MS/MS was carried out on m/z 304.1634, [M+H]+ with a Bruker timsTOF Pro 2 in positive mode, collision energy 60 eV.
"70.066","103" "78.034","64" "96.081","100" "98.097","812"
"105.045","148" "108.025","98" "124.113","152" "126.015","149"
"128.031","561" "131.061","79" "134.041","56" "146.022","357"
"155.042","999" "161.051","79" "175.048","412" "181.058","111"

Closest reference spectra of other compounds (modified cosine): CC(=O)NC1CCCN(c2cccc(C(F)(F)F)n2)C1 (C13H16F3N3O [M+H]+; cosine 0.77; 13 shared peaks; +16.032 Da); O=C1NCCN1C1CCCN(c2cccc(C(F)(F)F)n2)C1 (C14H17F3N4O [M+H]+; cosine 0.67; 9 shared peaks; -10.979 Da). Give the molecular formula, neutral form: C14H20F3N3O. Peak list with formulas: 175.048 C7H6F3N2+, 155.042 C7H5F2N2+, 146.022 C6H3F3N+, 128.031 C6H4F2N+, 126.015 C6H2F2N+, 124.113 C8H14N+, 105.045 C6H5N2+, 98.097 C6H12N+. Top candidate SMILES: OC(CNc1cccc(C(F)(F)F)n1)CN1CCCCC1.
